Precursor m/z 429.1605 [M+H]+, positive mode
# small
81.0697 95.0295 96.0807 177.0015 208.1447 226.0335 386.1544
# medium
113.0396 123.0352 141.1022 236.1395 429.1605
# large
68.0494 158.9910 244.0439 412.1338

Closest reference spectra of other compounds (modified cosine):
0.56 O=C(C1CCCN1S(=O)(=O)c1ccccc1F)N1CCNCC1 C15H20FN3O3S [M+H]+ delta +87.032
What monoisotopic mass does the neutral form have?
428.1530
Suggest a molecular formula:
C18H25FN4O5S
Which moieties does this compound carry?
amide, alcohol, sulfonamide, urea, benzene ring, piperidine, pyrrolidine
Give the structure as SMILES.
NC(=O)N1CCCC(CNC(=O)C2CC(O)CN2S(=O)(=O)c2ccc(F)cc2)C1
MS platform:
Orbitrap ID-X
CE:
merged NCE 20/30/60
